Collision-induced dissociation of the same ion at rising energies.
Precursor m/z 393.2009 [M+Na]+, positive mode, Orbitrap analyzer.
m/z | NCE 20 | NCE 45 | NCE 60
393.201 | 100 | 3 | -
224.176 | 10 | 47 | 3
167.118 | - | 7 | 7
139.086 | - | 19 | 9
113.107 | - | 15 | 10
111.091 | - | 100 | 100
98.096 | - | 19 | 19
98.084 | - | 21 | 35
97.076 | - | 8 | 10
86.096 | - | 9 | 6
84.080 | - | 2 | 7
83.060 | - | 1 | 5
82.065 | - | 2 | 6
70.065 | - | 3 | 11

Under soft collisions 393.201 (C19H26N6NaO2+) leads; under hard collisions 111.091 (C6H11N2+) leads.
{"fragments": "224.176 C12H22N3O+, 139.086 C7H11N2O+, 113.107 C6H13N2+, 111.091 C6H11N2+, 98.096 C6H12N+, 98.084 C5H10N2+, 70.065 C4H8N+", "formula": "C19H26N6O2", "smiles": "O=C(CN1CCN(Cc2nc(-c3ccccn3)no2)CC1)N1CCCCC1"}
